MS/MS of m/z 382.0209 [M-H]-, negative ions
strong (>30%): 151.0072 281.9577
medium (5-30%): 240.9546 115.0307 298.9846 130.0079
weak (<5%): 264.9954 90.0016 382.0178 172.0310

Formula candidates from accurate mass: C14H14ClN5O2S2 (+1.1 ppm), C16H12ClF2N3O2S (-6.5 ppm), C8H14Cl2F3N7OS (-7.3 ppm), C14H5N7O7 (+8.2 ppm); 176 CHNOPSFCl formulas within 10 ppm. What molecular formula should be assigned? C14H14ClN5O2S2. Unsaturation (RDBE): 10. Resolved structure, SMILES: c1cccc(Cl)c1Nc1nnc(SCC(=O)NC(=O)NCC=C)s1. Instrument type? Bruker timsTOF Pro 2. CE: 20/40/60 eV combined. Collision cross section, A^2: 193.5.
